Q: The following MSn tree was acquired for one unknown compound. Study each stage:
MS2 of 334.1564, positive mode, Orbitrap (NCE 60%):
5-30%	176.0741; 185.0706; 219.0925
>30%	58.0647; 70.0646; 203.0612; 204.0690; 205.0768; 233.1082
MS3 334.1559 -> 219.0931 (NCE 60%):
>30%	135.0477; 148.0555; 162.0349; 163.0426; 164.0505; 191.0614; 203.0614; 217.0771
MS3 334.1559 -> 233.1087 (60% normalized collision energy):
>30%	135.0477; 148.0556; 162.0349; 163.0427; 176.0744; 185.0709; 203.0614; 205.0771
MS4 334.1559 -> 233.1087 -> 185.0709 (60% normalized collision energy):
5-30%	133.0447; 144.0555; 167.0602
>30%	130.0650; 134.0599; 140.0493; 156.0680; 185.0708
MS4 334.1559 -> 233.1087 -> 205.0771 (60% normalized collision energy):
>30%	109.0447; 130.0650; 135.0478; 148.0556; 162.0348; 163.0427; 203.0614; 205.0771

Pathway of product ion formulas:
C17H21FN3O3+ -(C5H9NO2)-> C12H12FN2O+
C17H21FN3O3+ -(C4H7NO2)-> C13H14FN2O+ -(C2H5F)-> C11H9N2O+
C17H21FN3O3+ -(C4H7NO2)-> C13H14FN2O+ -(C2H4)-> C11H10FN2O+
{"adduct": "[M+H]+", "formula": "C17H20FN3O3", "class": "Quinoline carboxylic acids", "smiles": "CCn1cc(C(=O)O)c(=O)c2cc(F)c(N3CCN(C)CC3)cc21", "name": "Pefloxacin"}
